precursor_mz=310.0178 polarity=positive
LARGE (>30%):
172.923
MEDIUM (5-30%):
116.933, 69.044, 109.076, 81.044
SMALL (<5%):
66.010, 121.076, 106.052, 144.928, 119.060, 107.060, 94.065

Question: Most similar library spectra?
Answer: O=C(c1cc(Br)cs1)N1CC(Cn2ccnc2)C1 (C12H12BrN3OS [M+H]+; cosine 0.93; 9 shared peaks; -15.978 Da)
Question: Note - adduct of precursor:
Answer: [M+H]+
Question: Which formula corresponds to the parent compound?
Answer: C12H12BrN3O2
Question: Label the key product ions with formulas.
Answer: 172.923 C5H2BrO2+, 116.933 C3H2Br+, 109.076 C6H9N2+, 81.044 C4H5N2+, 69.044 C3H5N2+
Question: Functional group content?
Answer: amide, furan, imidazole, aryl bromide
Question: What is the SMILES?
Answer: C(C1CN(C(=O)c2ccc(Br)o2)C1)n1ccnc1
Question: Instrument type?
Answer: Orbitrap ID-X
Question: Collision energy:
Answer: 60% (normalized)
